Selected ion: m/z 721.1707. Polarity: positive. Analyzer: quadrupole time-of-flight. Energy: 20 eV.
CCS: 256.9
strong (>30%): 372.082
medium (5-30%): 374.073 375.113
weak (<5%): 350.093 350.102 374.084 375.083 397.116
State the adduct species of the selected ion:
[2M+Na]+
MolecularFormula:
C16H19N3O2S2
Elemental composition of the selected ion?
C32H38N6NaO4S4+
